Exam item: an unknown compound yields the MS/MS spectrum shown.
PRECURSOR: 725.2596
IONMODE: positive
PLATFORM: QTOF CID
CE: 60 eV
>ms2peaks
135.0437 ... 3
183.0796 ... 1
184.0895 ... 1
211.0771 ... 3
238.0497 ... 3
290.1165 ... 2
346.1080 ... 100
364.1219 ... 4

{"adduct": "[2M+H]+", "neutral_mass": "362.1267", "precursor_ion": "C42H37N4O8+", "formula": "C21H18N2O4", "rdbe": "14", "smiles": "Cc1ccc(O)cc1C(=O)Nc1ccc(Oc2cccc(C(N)=O)c2)cc1"}
